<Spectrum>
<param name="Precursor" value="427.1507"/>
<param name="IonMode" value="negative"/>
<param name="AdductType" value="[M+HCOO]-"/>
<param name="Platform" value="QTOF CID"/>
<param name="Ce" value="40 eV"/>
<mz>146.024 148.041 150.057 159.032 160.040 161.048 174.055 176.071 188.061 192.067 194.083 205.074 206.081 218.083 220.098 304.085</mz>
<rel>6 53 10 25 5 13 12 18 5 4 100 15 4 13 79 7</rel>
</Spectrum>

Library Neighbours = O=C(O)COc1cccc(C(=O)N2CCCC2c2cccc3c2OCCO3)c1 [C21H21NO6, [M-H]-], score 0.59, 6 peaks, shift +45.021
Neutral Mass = 382.1529
Candidate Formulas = C21H22N2O5 (-1.0 ppm), C27H20F2 (-2.1 ppm), C10H25ClF2N6O5 (-4.7 ppm), C14H22F4N6S (-9.9 ppm); 108 CHNOPSFCl formulas within 10 ppm
Formula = C21H22N2O5
Precursor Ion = C22H23N2O7-
Fragments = 194.083 C10H12NO3-; 176.071 C10H10NO2-; 161.048 C9H7NO2-; 159.032 C9H5NO2-; 148.041 C8H6NO2-
Smiles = COc1ccc(-c2cnc(COc3cccc(C(=O)NCC(C)O)c3)o2)cc1
Name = N-(2-hydroxypropyl)-3-{[5-(4-methoxyphenyl)-1,3-oxazol-2-yl]methoxy}benzamide
